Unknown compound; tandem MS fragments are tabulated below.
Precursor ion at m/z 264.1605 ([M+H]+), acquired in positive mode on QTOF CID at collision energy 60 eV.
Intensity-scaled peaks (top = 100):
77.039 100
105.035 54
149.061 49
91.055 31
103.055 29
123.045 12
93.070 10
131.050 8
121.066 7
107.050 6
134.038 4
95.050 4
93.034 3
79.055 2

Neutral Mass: 263.1521
Precursor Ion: C15H22NO3+
Fragments: 149.061 C9H9O2+; 105.035 C7H5O+; 77.039 C6H5+
Diagnostic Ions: 91.055 = benzyl/tropylium; 77.039 = phenyl
Formula: C15H21NO3
Rdbe: 6
Groups: alcohol; secondary amine; benzene ring
Smiles: C1(O)CCC(NCc2cccc3c2OCCO3)CC1
